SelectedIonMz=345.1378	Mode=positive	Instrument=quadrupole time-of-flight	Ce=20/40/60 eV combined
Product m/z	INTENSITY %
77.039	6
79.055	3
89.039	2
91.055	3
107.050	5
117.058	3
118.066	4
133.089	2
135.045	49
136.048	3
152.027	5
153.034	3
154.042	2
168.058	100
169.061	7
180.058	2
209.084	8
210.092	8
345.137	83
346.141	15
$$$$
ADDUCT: [M+H]+
NEUTRAL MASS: 344.1292
FORMULA: C19H21ClN2O2
PRECURSOR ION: C19H22ClN2O2+
DIAGNOSTIC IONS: 91.055 = benzyl/tropylium, 77.039 = phenyl
SMILES: Cc1ccc(Cl)cc1N1CCN(Cc2cccc(C(=O)O)c2)CC1
